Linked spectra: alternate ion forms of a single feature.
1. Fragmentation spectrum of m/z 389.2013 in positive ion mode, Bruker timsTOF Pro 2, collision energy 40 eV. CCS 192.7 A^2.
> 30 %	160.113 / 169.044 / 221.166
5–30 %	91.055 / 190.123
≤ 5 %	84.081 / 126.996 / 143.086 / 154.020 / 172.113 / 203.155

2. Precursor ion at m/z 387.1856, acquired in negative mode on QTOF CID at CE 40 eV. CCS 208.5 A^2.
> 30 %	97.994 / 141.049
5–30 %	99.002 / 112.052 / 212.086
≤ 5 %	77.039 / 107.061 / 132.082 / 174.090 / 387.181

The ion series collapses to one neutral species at 388.1940 from 389.2013 as [M+H]+, 388.1929 from 387.1856 as [M-H]-.
1. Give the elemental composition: C20H28N4O2S
2. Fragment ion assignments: from the [M-H]- precursor, 212.086 C9H14N3OS-, 141.049 C6H9N2S-, 99.002 C3H3N2S-, 97.994 C3H2N2S-
3. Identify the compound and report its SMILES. CC(C)c1cnc(NC(=O)N(C)CC2(O)CCN(Cc3ccccc3)C2)s1
